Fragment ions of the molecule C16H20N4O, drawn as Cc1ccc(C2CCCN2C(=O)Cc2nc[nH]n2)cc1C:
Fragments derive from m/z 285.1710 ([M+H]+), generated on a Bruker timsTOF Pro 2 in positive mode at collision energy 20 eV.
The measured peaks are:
major [>30%]: 159.1176 285.1719 | moderate [5-30%]: 110.0355 127.0620 139.0622 176.1442 179.0934 | minor [<5%]: 144.0944
